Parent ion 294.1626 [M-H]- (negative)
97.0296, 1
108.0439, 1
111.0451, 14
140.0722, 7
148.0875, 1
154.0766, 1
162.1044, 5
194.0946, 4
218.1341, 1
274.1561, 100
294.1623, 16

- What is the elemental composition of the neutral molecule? C15H22FN3O2
- Precursor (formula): C15H21FN3O2-
- Write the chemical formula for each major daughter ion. 274.1561 C15H20N3O2-; 140.0722 C7H10NO2-; 111.0451 C6H7O2-
- Predicted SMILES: Cn1cc2c(n1)CCCC2NC(=O)C1(CF)CCOCC1
- Which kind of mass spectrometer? Bruker timsTOF Pro 2
- Collision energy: stepped 20/40/60 eV
